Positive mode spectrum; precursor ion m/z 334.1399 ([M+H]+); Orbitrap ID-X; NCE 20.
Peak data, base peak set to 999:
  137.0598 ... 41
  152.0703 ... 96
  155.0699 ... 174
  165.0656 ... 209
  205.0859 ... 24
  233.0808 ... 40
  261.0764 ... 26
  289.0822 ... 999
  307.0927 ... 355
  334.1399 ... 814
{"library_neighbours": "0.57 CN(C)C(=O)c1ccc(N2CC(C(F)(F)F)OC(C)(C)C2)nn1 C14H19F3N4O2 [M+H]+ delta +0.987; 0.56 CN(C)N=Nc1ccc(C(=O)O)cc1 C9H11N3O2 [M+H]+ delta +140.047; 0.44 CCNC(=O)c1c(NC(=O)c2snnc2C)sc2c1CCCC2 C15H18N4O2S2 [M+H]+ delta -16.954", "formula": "C16H19N3O5", "precursor_ion": "C16H20N3O5+", "fragments": "289.0822 C14H13N2O5+; 137.0598 C8H9O2+", "rdbe": "9", "smiles": "CCNC(=O)c1nn(-c2ccc(OC)c(OC)c2)c(OC)cc1=O", "name": "1-(3,4-DIMETHOXYPHENYL)-N-ETHYL-6-METHOXY-4-OXO-1,4-DIHYDROPYRIDAZINE-3-CARBOXAMIDE"}
